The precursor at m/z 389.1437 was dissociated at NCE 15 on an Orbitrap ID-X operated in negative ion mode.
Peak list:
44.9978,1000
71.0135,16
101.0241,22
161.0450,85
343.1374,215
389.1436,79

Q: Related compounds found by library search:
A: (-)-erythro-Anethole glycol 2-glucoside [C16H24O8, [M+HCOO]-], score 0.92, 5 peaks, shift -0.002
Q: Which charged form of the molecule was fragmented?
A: [M+HCOO]-
Q: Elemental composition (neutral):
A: C16H24O8
Q: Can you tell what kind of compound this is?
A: Carbohydrates and carbohydrate conjugates
Q: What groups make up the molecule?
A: alcohol, methoxy, glycoside, benzene ring
Q: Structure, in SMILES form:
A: COc1ccc(C(OC2OC(CO)C(O)C(O)C2O)C(C)O)cc1
